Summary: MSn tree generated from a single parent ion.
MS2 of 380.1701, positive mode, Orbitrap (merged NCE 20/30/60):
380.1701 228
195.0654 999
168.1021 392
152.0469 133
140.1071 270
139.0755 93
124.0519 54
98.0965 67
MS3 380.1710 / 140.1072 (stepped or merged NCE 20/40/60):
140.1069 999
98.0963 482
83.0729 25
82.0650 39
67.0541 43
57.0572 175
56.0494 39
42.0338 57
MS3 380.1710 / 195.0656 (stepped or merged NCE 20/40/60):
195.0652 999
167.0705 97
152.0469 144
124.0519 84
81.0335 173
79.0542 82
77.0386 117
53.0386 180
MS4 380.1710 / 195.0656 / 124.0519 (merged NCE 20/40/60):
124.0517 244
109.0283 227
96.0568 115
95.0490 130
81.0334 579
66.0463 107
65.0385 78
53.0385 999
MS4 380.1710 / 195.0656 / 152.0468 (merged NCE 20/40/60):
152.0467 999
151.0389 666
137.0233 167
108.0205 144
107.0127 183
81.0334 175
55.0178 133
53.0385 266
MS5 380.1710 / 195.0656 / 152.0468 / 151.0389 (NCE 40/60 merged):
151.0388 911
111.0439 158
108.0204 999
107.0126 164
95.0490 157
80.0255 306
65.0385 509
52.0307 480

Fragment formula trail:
C19H26NO7+, minus C11H12O6 gives C8H14NO+
C19H26NO7+, minus C9H15NO3 gives C10H11O4+, minus C3H3O2 gives C7H8O2+
C19H26NO7+, minus C9H15NO3 gives C10H11O4+, minus C2H3O gives C8H8O3+, minus H gives C8H7O3+
ADDUCT: [M+H]+
FORMULA: C19H25NO7
SMILES: COc1cc(C(=O)OC2(C(=O)O)CC3CCC(C2)N3C)cc(OC)c1OC
